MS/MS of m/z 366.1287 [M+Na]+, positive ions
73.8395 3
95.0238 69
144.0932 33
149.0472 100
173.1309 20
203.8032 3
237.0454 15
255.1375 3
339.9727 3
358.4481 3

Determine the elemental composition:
C17H20F3NO3
What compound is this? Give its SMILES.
O=C(NCC1(C2(O)CCC2)CC1)c1cccc(OCC(F)(F)F)c1
Which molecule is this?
N-{[1-(1-hydroxycyclobutyl)cyclopropyl]methyl}-3-(2,2,2-trifluoroethoxy)benzamide
MS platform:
Bruker timsTOF Pro 2
Which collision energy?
60 eV
Collision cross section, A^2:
188.8
